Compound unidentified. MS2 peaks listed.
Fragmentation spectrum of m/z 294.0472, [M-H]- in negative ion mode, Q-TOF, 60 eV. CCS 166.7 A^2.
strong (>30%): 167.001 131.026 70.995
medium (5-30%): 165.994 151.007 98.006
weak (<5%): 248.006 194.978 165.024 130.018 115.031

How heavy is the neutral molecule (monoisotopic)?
295.0546
Elemental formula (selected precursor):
C13H13ClN3OS-
Determine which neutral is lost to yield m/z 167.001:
C6H9NS
Formula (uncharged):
C13H14ClN3OS
Double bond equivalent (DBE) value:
8
Functional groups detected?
amide; aniline nitrogen; benzene ring; thiazole; aryl chloride
Tentative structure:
CCNc1ccc(Cl)cc1NC(=O)c1scnc1C
